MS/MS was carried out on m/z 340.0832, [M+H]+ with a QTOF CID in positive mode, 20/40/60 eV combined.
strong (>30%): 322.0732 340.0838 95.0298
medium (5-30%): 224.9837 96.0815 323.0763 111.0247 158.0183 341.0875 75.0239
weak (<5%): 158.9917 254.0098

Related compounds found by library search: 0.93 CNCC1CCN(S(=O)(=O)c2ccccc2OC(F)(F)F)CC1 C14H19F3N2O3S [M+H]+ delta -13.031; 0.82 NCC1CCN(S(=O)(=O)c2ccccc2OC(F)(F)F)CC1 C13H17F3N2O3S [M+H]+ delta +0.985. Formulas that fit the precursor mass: C13H16F3NO4S (+2.1 ppm), C18H13NO6 (+4.8 ppm), C10H14F5NO6 (+5.3 ppm), C14H15FN3O4P (-7.4 ppm), C12H14N5O5P (+7.9 ppm); 89 CHNOPSFCl formulas within 10 ppm. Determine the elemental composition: C13H16F3NO4S. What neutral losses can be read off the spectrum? H2O (water) to 322.0732. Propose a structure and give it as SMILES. O(c1ccccc1S(=O)(=O)N1CC(C)C(CO)C1)C(F)(F)F.
